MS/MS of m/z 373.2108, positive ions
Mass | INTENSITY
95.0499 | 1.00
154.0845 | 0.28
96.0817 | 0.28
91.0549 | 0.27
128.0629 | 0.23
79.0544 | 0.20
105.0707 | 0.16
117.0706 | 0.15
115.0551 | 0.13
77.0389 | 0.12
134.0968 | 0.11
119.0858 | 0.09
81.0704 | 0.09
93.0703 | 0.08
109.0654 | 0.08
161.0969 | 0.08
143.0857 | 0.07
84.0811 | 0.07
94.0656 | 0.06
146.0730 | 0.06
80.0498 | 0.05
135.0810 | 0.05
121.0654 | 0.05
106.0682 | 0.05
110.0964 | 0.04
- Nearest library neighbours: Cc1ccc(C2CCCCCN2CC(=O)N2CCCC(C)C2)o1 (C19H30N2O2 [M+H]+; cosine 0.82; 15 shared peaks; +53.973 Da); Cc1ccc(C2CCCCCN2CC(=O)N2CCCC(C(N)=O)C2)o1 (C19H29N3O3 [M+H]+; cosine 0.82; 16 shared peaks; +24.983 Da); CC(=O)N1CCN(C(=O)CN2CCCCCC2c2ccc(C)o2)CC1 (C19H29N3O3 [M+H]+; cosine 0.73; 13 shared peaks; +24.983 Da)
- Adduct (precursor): [M+H]+
- So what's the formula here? C19H27F3N2O2
- Which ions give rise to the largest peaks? 154.0845 C6H11F3N+, 96.0817 C6H10N+, 79.0544 C6H7+
- Hallmark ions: 84.0811 = tetrahydropyridinium (piperidine type)
- Canonical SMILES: Cc1ccc(C2CCCCCN2CC(=O)N2CCCC(C(F)(F)F)C2)o1
- Instrument: Bruker timsTOF Pro 2
- CE: 60 eV
- CCS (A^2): 182.5
